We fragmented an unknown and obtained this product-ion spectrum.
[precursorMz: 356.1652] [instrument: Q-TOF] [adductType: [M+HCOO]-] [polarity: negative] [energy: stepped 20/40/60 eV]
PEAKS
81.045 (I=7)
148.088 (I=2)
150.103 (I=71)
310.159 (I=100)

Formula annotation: C15H25N3O2S. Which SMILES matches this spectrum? CC1CC(C)(CS(=O)(=O)N2CCCC(c3ccn[nH]3)C2)C1.
